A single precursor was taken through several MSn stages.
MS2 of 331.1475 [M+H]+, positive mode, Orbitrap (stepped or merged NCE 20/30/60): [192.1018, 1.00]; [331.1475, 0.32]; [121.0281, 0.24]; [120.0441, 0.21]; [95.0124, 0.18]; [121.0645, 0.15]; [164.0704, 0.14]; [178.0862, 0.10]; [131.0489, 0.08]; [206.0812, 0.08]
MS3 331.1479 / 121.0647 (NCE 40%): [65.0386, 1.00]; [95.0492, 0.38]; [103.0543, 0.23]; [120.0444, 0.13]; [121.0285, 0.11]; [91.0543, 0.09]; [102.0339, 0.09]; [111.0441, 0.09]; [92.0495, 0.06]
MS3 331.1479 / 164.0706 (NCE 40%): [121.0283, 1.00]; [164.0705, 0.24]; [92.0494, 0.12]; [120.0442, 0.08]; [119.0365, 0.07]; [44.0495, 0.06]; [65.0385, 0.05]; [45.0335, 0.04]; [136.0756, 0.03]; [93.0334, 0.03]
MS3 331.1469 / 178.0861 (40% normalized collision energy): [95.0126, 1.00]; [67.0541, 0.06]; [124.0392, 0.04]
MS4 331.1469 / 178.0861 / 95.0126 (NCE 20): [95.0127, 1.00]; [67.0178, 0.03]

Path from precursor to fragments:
C18H23N2O2S+, minus C10H14N2OS gives C8H9O+
C18H23N2O2S+, minus C9H13NS gives C9H10NO2+
C18H23N2O2S+, minus C8H11NS gives C10H12NO2+
1. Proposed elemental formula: C18H22N2O2S
2. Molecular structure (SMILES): CCOc1ccccc1C(=O)NCCN1CCc2sccc2C1
